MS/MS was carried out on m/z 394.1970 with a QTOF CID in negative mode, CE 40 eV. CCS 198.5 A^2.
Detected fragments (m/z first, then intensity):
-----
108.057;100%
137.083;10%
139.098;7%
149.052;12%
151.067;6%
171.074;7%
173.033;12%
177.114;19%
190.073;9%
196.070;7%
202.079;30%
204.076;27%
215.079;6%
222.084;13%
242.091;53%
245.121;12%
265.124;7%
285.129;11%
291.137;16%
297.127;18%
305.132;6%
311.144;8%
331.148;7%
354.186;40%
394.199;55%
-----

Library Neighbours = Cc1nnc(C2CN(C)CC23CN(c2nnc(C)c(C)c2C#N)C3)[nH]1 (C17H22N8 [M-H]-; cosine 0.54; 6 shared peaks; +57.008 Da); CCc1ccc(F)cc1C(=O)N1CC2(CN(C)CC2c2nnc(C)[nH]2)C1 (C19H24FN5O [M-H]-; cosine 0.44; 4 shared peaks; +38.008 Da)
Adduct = [M-H]-
Formula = C18H24F3N7
Smiles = C1N(c2nnc(C(C)C)cc2C(F)(F)F)CC12CN(C)CC2c1nnc(C)[nH]1
